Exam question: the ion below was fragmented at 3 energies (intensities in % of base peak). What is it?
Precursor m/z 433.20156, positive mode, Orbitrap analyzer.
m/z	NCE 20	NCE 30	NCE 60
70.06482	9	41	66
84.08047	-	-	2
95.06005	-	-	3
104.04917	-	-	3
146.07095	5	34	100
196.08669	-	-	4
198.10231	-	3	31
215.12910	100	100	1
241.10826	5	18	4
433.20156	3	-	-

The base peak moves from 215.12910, C12H15N4+, at the lowest energy to 146.07095, C8H8N3+, at the highest.
{"adduct": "[M+H]+", "formula": "C20H28N6O3S", "smiles": "CCS(=O)(=O)N1CCC(NC(=O)N2CCCC2c2nc(-c3ccccc3)n[nH]2)CC1"}
